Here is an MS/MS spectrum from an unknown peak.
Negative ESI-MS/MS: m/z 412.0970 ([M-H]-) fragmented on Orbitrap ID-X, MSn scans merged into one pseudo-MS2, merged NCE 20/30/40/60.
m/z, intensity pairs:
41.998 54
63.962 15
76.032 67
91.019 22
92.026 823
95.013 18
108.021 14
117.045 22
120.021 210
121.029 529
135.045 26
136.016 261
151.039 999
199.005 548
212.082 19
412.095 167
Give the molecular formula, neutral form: C20H19N3O5S
Identify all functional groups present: ester; methoxy; aniline nitrogen; sulfonamide; benzene ring
Canonical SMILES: COC(=O)c1ccc(S(=O)(=O)Nc2ccccc2Cc2nc(C3CC3)no2)cc1
